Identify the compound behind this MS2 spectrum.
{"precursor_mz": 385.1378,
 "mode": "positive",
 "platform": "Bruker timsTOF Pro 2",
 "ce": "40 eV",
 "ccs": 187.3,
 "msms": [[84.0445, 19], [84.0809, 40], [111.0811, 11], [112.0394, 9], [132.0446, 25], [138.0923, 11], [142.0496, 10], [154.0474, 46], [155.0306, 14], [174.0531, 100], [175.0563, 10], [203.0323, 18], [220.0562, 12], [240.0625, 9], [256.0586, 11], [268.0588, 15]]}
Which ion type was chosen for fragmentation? [M+H]+
Deduce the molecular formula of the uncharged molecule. C18H19F3N2O4
Inferred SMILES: O=C(NC(C(=O)O)c1ccccc1C(F)(F)F)C1CC(=O)N(CC2CC2)C1
